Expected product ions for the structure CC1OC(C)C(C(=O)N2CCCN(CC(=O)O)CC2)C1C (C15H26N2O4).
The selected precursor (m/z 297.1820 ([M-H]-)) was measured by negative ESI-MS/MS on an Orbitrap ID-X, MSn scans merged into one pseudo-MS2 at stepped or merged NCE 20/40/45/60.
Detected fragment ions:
41.9984: I = 0.04
56.0504: I = 0.03
112.0769: I = 0.03
119.0503: I = 0.04
157.0981: I = 0.10
209.1660: I = 0.51
253.1917: I = 0.18
297.1812: I = 1.00
